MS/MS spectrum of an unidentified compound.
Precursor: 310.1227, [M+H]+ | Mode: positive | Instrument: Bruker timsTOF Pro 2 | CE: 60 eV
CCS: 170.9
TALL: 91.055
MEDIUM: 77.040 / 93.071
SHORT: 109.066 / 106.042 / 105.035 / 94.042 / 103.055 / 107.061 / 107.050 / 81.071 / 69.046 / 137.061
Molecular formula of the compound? C14H19N3O3S
SMILES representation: COc1ccc(C)cc1S(=O)(=O)NCCCn1ccnc1
